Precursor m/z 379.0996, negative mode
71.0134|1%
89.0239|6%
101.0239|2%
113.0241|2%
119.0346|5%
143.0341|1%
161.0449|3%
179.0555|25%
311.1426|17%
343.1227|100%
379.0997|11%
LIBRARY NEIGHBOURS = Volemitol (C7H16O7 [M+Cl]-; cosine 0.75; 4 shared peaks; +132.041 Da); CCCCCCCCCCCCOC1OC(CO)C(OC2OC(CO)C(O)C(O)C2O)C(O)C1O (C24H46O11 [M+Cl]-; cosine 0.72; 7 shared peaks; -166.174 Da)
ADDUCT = [M+Cl]-
NEUTRAL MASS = 344.1319
CANDIDATE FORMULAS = C17H20N4O2S (-1.4 ppm), C9H22ClFN8OS (-2.3 ppm), C10H20N10S2 (-3.4 ppm), C12H24O11 (-4.8 ppm); 33 CHNOPSFCl formulas within 5 ppm
FORMULA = C12H24O11
PRECURSOR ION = C12H24ClO11-
CLASS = Fatty Acyls / Fatty acyl glycosides
SMILES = OCC(O)C(O)C(OC1OC(CO)C(O)C(O)C1O)C(O)CO
INSTRUMENT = Orbitrap ID-X
COLLISION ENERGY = NCE 20
